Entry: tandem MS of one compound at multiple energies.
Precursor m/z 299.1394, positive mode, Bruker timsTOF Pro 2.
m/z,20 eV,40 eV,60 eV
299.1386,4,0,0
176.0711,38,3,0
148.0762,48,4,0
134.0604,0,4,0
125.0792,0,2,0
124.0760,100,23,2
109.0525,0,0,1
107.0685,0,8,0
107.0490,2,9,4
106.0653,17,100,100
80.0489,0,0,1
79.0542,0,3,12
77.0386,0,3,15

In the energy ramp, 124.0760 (C7H10NO+) starts as the base peak and 106.0653 (C7H8N+) ends as it.
1. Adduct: [M+H]+
2. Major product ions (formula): 176.0711 C10H10NO2+; 148.0762 C9H10NO+; 124.0760 C7H10NO+; 106.0653 C7H8N+; 79.0542 C6H7+; 77.0386 C6H5+
3. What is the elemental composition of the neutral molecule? C17H18N2O3
4. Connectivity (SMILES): CC(=O)Nc1ccc(CC(=O)Nc2ccc(C)cc2O)cc1
5. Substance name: 2-(4-acetamidophenyl)-N-(2-hydroxy-4-methylphenyl)acetamide
